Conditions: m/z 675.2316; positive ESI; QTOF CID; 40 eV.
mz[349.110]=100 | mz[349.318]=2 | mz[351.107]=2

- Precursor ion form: [2M+Na]+
- What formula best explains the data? C17H18N4OS
- Interpreted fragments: 349.110 C17H18N4NaOS+
